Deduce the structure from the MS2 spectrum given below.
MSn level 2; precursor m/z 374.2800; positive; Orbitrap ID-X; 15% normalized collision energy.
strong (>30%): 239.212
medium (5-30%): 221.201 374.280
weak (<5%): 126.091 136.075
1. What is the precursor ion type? [M+H]+
2. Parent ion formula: C22H36N3O2+
3. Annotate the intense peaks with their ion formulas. 239.212 C14H27N2O+; 221.201 C14H25N2+
4. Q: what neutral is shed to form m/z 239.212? C8H9NO
5. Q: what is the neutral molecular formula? C22H35N3O2
6. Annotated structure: C1CC(CC(=O)NC2CCCCCC2)CCN1C(=O)c1[nH]c(C)c(C)c1C
7. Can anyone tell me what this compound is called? N-cycloheptyl-2-[1-(3,4,5-trimethyl-1H-pyrrole-2-carbonyl)piperidin-4-yl]acetamide
